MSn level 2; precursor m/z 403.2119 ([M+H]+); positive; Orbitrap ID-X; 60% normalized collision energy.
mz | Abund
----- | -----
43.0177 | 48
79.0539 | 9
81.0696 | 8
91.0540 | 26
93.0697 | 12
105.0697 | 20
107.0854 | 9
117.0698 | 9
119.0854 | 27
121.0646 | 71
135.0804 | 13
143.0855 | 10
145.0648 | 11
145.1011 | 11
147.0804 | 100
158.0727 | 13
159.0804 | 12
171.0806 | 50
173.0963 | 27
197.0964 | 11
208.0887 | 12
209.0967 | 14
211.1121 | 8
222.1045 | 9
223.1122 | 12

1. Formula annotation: C23H30O6
2. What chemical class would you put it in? Pregnane steroids
3. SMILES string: CC(=O)OCC(=O)C1(O)CCC2C3CCC4=CC(=O)C=CC4(C)C3C(O)CC21C
4. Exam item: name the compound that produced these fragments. prednisolone acetate
